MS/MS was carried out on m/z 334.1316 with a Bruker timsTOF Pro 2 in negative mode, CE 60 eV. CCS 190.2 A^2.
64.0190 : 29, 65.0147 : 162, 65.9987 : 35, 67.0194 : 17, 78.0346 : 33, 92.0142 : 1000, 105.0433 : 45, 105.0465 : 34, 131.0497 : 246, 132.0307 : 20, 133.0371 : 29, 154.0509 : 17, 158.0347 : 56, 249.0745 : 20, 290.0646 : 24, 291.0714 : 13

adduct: [M-H]-
candidate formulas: C10H19ClFN9O (+1.1 ppm), C18H17N5O2 (+1.9 ppm), C14H22FNO7 (+2.5 ppm), C15H23F2NO3S (+6.6 ppm), C14H23ClFN3O3 (-6.9 ppm); 50 CHNOPSFCl formulas within 10 ppm
formula: C18H17N5O2
smiles: CC(C)n1ncc2ccc(NC(=O)c3cc(-c4ccco4)[nH]n3)cc21
name: 5-(furan-2-yl)-N-[1-(propan-2-yl)-1H-indazol-6-yl]-1H-pyrazole-3-carboxamide
